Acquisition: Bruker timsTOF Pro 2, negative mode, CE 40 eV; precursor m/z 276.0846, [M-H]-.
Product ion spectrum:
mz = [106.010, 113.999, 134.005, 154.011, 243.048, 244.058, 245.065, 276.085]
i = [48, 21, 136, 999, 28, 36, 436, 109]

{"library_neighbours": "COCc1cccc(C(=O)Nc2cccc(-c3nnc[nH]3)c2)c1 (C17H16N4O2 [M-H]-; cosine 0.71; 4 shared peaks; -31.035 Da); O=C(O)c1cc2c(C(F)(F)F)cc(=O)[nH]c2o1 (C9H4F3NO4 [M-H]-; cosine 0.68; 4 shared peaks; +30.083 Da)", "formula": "C15H13F2NO2", "smiles": "COCc1cccc(C(=O)Nc2ccc(F)c(F)c2)c1", "name": "N-(3,4-difluorophenyl)-3-(methoxymethyl)benzamide"}
